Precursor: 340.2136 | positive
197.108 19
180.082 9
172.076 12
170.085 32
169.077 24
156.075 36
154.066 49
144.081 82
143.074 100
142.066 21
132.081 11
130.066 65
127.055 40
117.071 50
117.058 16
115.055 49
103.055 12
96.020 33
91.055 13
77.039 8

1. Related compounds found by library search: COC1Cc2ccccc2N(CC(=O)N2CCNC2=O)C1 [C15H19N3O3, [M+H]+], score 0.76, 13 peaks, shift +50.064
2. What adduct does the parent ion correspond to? [M+H]+
3. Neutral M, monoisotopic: 339.2059
4. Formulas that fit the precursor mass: C19H25N5O (+1.2 ppm), C11H29N7O3S (+3.1 ppm), C16H31F2NO2S (+5.8 ppm), C17H35Cl2NO (-9.6 ppm); 23 CHNOPSFCl formulas within 10 ppm
5. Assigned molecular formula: C19H25N5O
6. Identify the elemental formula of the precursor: C19H26N5O+
7. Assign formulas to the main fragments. 154.066 C11H8N+, 144.081 C10H10N+, 143.074 C10H9N+, 130.066 C9H8N+, 117.071 C9H9+
8. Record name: 1-[1-(propan-2-yl)-1H-1,2,3-triazole-4-carbonyl]-4-[(pyrrolidin-1-yl)methyl]-2,3-dihydro-1H-indole
9. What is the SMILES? n1(C(C)C)cc(C(=O)N2CCc3c(CN4CCCC4)cccc32)nn1
10. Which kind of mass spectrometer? Bruker timsTOF Pro 2
11. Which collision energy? 60 eV
12. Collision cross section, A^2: 194.3
